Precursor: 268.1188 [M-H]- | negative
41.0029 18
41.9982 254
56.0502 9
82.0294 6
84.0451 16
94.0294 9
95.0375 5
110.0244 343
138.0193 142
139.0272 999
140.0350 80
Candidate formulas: C13H19NO5 (-0.9 ppm), C9H15F4N5 (-1.0 ppm), C14H20FNOS (+4.1 ppm); 7 CHNOPSFCl formulas within 5 ppm
Provide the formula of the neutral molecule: C13H19NO5
Identify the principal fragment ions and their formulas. 139.0272 C6H5NO3-, 110.0244 C5H4NO2-, 41.9982 CNO-
Compound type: Hydropyridines
Proposed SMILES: COC(O)(CC(C)C)C1Oc2cc(C)[nH]c(=O)c2O1
MS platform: Orbitrap ID-X
CE: 60% (normalized)
